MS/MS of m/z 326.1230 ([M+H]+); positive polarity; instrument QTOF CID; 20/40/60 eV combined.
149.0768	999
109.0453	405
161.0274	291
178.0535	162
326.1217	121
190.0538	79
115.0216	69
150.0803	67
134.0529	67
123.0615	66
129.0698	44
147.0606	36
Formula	C16H20FNO3S
Precursor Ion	C16H21FNO3S+
Smiles	c1c(F)cccc1C1(C)CC1NC(=O)C1(C)CCCS1(=O)=O
